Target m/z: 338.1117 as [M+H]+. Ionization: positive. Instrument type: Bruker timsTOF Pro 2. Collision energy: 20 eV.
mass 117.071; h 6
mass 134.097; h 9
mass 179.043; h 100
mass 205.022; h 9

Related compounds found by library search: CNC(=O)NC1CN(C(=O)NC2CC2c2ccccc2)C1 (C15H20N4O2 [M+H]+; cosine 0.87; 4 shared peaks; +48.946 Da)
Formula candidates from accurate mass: C9H14F3N9S (-0.2 ppm), C7H16F4N7O2P (+1.5 ppm), C16H14F3N3O2 (+1.8 ppm), C10H19N5O6S (-3.5 ppm), C10H17ClFN7O3 (-6.3 ppm); 71 CHNOPSFCl formulas within 10 ppm
Elemental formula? C16H14F3N3O2
Major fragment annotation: 205.022 C7H4F3N2O2+, 179.043 C6H6F3N2O+
Ring/double-bond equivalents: 10
Best-matching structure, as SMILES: O=C(Nc1cc(C(F)(F)F)c[nH]c1=O)NC1CC1c1ccccc1
Name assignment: 1-[2-oxo-5-(trifluoromethyl)-1,2-dihydropyridin-3-yl]-3-(2-phenylcyclopropyl)urea
